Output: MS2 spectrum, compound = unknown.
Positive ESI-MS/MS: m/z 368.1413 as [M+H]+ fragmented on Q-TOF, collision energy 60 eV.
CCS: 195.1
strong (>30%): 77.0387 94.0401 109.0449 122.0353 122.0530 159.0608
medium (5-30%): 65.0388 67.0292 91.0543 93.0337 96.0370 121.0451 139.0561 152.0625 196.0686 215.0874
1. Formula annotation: C20H18FN3O3
2. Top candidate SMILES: COC(=O)c1ccc(NC(C)c2ccc(Oc3ccccc3)c(F)c2)nn1
3. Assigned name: methyl 6-{[1-(3-fluoro-4-phenoxyphenyl)ethyl]amino}pyridazine-3-carboxylate
